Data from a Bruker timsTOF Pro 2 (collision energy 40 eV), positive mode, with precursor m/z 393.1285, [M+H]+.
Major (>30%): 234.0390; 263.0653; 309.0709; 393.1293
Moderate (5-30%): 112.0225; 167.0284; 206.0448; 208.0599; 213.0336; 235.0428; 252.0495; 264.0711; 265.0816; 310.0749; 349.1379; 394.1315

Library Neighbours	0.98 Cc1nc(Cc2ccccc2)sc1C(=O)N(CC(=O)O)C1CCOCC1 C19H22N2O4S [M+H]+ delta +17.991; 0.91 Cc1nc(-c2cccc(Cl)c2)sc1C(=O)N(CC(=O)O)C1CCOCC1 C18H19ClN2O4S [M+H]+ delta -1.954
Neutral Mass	392.1206
Candidate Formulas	C10H23F2N6O4PS (+1.3 ppm), C19H21FN2O4S (+1.6 ppm), C9H23Cl2FN10S (+5.9 ppm), C16H31Cl2FOS2 (+8.9 ppm); 162 CHNOPSFCl formulas within 10 ppm
Formula	C19H21FN2O4S
Neutral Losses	CO2 (carbon dioxide) to 349.1379
Smiles	Cc1nc(Cc2ccc(F)cc2)sc1C(=O)N(CC(=O)O)C1CCOCC1
